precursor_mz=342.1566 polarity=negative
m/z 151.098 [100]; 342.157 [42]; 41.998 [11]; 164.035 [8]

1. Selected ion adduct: [M-H]-
2. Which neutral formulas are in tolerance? C13H25F3N3O2P (+0.7 ppm), C17H21N5O3 (-1.6 ppm), C17H24ClF2N3 (+3.5 ppm); 22 CHNOPSFCl formulas within 5 ppm
3. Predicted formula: C17H21N5O3
4. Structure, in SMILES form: CCNc1cc(NCCNC(=O)c2ccc3c(c2)OCO3)nc(C)n1
5. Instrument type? Orbitrap ID-X
6. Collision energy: NCE 30%
